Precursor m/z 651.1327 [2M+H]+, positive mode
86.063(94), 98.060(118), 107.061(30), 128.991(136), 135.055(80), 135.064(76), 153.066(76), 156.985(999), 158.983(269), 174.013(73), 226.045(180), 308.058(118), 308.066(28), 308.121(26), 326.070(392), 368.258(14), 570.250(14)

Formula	C14H13ClFN3O3
Fragments	326.070 C14H14ClFN3O3+; 156.985 C7H3ClFO+; 153.066 C7H9N2O2+; 135.055 C7H7N2O+; 98.060 C5H8NO+
Smiles	O=C(NC1COCC1Oc1cn[nH]c1)c1cccc(F)c1Cl
Name	2-chloro-3-fluoro-N-[(3S,4S)-4-(1H-pyrazol-4-yloxy)oxolan-3-yl]benzamide
Instrument	Bruker timsTOF Pro 2
Collision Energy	60 eV
Ccs	236.2
